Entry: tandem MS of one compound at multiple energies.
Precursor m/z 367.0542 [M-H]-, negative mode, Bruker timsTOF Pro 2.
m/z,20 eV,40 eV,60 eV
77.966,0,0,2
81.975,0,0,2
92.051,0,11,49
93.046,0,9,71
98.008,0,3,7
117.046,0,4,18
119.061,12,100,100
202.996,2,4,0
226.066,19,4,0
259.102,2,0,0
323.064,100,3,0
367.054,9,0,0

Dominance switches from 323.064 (C13H15N4O2S2-) to 119.061 (C7H7N2-) across the collision energy range.
Question: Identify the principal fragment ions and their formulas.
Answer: 323.064 C13H15N4O2S2-, 226.066 C9H12N3O2S-, 119.061 C7H7N2-, 117.046 C7H5N2-, 93.046 C5H5N2-
Question: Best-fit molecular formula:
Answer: C14H16N4O4S2
Question: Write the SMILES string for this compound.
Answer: Cc1nc(S(=O)(=O)N2CCN(c3ncccc3C(=O)O)CC2)cs1
